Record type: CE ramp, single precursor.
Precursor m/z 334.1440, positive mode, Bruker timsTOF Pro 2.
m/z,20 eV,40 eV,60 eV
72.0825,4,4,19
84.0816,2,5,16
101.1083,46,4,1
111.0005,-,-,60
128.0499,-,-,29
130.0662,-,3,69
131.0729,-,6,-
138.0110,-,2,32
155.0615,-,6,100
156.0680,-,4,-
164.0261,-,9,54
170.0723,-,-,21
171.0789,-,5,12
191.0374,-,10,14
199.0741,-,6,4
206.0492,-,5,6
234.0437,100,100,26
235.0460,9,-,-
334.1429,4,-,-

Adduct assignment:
[M+H]+
Which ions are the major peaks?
234.0437 C11H9ClN3O+; 191.0374 C10H8ClN2+; 111.0005 C6H4Cl+; 101.1083 C5H13N2+; 84.0816 C5H10N+; 72.0825 C4H10N+
MolecularFormula:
C16H20ClN5O
Top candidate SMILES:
Cc1cn(-c2ccc(Cl)cc2)nc1NC(=O)N1CC(N(C)C)C1
Known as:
N-[1-(4-chlorophenyl)-4-methyl-1H-pyrazol-3-yl]-3-(dimethylamino)azetidine-1-carboxamide
